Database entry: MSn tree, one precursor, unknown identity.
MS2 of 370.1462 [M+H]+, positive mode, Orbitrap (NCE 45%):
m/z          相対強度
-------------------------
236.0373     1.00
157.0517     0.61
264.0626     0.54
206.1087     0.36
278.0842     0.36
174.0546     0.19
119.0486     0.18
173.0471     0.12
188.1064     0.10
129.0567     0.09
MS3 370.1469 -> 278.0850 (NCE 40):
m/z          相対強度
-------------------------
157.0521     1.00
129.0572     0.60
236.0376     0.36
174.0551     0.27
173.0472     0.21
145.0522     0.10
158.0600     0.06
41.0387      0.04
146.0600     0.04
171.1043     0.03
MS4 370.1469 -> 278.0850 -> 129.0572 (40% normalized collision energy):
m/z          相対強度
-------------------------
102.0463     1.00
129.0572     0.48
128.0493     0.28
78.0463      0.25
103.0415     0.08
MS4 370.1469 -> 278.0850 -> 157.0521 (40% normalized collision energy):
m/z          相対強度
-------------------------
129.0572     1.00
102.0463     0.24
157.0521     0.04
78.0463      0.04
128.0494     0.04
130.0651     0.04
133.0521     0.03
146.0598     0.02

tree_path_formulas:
C21H24NO3S+ -(C7H8)-> C14H16NO3S+
1. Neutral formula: C21H23NO3S
2. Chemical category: Phenylpropanoids and polyketides / Stilbenes
3. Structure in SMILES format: CCCN1CC(c2ccc(S(C)(=O)=O)cc2)=C(c2ccc(C)cc2)C1=O
4. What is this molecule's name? Imrecoxib
